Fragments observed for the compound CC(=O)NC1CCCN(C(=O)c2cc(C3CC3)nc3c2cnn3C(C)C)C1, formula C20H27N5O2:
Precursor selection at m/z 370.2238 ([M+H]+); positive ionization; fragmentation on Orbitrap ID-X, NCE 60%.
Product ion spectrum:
(56.0494,44)  (84.0806,328)  (103.0540,101)  (104.0492,70)  (126.0911,32)  (130.0649,92)  (131.0602,147)  (157.0633,52)  (158.0711,999)  (159.0788,32)  (160.0867,216)  (163.0978,95)  (186.0661,730)  (200.1181,777)  (228.1133,146)  (269.1397,97)
